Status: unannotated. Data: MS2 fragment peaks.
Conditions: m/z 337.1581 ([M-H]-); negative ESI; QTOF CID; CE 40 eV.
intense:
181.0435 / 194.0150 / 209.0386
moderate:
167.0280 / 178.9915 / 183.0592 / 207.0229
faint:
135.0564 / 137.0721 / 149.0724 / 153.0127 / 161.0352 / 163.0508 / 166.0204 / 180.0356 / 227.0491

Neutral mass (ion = [M-H]-): 337.1581 + 1.0073 = 338.1654 Da.
Taking C17H26N2O3S from the 45 candidates at 10 ppm (-3.1 ppm error, RDBE 6).
Proposed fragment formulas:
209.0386 C9H9N2O2S-, loss of C8H16O
194.0150 C8H6N2O2S-, loss of C9H19O
183.0592 C8H11N2OS-, loss of C9H14O2
181.0435 C8H9N2OS-, loss of C9H16O2
167.0280 C7H7N2OS-, loss of C10H18O2
Assign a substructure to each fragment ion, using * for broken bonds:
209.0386 *C(=O)CCc1c(C)nc(SC)[nH]c1=O
183.0592 *CCc1c(C)nc(SC)[nH]c1=O
181.0435 *CCc1c(C)nc(SC)[nH]c1=O
167.0280 *Cc1c(C)nc(SC)[nH]c1=O
The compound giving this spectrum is cyclooctyl 3-[4-methyl-2-(methylsulfanyl)-6-oxo-1,6-dihydropyrimidin-5-yl]propanoate, C17H26N2O3S, SMILES CSc1nc(C)c(CCC(=O)OC2CCCCCCC2)c(=O)[nH]1.
